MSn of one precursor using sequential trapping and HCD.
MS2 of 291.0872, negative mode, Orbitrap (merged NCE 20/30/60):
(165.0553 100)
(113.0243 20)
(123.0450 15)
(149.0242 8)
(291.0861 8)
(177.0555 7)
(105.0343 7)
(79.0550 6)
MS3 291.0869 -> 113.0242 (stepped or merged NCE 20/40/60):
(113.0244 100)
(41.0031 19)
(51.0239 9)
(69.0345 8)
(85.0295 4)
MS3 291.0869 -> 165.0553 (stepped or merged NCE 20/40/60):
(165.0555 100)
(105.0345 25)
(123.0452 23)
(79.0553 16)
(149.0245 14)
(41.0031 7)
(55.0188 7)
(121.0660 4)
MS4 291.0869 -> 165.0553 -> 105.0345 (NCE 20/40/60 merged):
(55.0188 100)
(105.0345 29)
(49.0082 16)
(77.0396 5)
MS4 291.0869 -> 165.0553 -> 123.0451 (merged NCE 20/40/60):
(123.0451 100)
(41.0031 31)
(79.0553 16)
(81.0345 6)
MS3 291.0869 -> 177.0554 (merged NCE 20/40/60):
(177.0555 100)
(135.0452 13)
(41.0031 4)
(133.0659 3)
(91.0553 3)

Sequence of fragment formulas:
C15H15O6- -(C10H10O3)-> C5H5O3-
C15H15O6- -(C6H6O3)-> C9H9O3- -(C2H4O2)-> C7H5O-
C15H15O6- -(C6H6O3)-> C9H9O3- -(C2H2O)-> C7H7O2-
C15H15O6- -(C5H6O3)-> C10H9O3-
1. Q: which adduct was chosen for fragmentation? [M-H]-
2. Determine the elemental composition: C15H16O6
3. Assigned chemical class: Carbonyl compounds
4. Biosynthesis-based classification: Polyketides / Phloroglucinols
5. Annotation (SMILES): CC(=O)c1cc(C)c(O)c(CC2=C(O)C(C)OC2=O)c1O
6. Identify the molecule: Peniphenone D
